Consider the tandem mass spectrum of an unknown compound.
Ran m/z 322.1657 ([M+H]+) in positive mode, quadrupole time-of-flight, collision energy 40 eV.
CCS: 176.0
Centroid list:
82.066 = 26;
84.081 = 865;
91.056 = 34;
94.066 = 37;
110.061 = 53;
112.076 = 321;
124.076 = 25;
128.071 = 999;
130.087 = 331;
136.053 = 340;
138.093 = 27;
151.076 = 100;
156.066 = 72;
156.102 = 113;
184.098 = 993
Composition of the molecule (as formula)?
C17H23NO5
Proposed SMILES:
COc1cc(C)ccc1OCCC(=O)N1CCCC(C(=O)O)C1
